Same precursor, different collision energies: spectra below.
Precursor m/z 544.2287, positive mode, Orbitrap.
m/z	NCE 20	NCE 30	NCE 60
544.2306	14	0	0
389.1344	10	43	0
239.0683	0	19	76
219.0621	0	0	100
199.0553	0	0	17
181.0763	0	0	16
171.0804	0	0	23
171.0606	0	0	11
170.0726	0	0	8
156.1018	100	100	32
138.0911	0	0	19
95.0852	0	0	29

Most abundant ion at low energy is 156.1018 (C8H14NO2+); at high energy it is 219.0621 (C13H9F2O+).
ADDUCT: [M+H]+
FORMULA: C28H31F6NO3
NAME: Autotaxin modulator 1
SMILES: CC(c1ccc2ccc(OC3CCC(C(F)(F)F)CC3)c(C(F)(F)F)c2c1)N1C2CCC1CC(C(=O)O)C2
